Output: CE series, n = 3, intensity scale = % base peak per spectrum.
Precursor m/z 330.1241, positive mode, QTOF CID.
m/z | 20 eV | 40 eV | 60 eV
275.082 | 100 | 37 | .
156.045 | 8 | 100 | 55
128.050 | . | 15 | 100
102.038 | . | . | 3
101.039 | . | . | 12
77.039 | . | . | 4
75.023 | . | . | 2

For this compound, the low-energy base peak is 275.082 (C17H11N2O2+) and the high-energy base peak is 128.050 (C9H6N+).
1. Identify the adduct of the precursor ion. [M+H]+
2. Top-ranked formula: C20H15N3O2
3. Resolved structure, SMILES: N(CC#C)C(=O)c1ccccc1NC(=O)c1cccc2cccnc12
